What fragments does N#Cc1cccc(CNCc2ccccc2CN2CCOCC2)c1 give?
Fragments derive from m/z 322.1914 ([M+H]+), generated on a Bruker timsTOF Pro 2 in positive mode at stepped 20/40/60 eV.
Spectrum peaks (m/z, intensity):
#mass	Int.	Ion
77.039	8	C6H5+
79.054	8	C6H7+
105.070	100	C8H9+
116.050	30	C8H6N+
118.065	19	C8H8N+
190.124	85	C12H16NO+
235.124	34	C16H15N2+
322.192	24	C20H24N3O+
CCS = 175.7
